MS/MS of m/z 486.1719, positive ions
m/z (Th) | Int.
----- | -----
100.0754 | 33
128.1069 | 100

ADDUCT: [M+H]+
CANDIDATE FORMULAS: C17H28FN3O12 (-2.2 ppm), C24H25ClFN5O3 (+3.4 ppm), C14H29F2N3O13 (-4.6 ppm); 149 CHNOPSFCl formulas within 5 ppm
FORMULA: C24H25ClFN5O3
FRAGMENTS: 128.1069 C7H14NO+; 100.0754 C5H10NO+
CLASS: Organoheterocyclic compounds > Diazanaphthalenes > Benzodiazines
SMILES: C=CC(=O)Nc1cc2c(Nc3ccc(F)c(Cl)c3)ncnc2cc1OCCCN1CCOCC1
NAME: Canertinib
INSTRUMENT: Orbitrap ID-X
COLLISION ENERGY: NCE 20/30/60 merged
